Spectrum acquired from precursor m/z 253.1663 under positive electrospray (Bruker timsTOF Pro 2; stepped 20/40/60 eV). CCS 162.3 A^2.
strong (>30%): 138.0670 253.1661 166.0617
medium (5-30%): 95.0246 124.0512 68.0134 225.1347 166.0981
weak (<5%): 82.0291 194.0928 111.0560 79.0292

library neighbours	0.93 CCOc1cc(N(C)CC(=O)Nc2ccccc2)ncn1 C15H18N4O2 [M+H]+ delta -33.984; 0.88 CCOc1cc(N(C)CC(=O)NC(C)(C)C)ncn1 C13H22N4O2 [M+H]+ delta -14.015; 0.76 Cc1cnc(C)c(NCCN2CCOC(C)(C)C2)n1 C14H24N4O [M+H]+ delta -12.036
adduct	[M+H]+
formula	C12H20N4O2
fragments	225.1347 C10H17N4O2+, 166.0981 C8H12N3O+, 166.0617 C7H8N3O2+, 138.0670 C6H8N3O+, 124.0512 C5H6N3O+, 95.0246 C4H3N2O+, 82.0291 C4H4NO+, 68.0134 C3H2NO+
groups	amide; pyrimidine
smiles	CCOc1cc(N(C)CC(=O)NC(C)C)ncn1
